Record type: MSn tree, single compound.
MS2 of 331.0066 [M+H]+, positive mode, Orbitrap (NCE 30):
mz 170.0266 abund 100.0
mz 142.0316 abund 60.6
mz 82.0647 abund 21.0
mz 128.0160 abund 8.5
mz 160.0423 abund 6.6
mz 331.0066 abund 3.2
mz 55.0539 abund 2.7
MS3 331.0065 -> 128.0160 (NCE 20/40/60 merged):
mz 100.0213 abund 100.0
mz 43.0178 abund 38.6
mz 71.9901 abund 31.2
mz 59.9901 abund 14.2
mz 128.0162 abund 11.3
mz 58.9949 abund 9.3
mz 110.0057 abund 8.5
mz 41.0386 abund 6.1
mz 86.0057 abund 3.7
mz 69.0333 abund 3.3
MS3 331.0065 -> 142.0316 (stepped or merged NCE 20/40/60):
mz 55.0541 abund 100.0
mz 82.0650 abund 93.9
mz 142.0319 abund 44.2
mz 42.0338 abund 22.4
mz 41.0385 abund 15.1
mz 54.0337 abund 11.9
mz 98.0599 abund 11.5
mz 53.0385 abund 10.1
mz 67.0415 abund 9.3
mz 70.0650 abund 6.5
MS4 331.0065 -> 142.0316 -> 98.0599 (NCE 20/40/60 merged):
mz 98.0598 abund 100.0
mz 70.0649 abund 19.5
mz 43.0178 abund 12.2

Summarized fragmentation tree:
C13H13Cl2N2O2S+ -(C8H7Cl2NO)-> C5H6NOS+
C13H13Cl2N2O2S+ -(C7H5Cl2NO)-> C6H8NOS+ -(CS)-> C5H8NO+
What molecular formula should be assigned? C13H12Cl2N2O2S
Structure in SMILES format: Cc1nc(SCC(=O)Nc2ccc(Cl)cc2Cl)oc1C
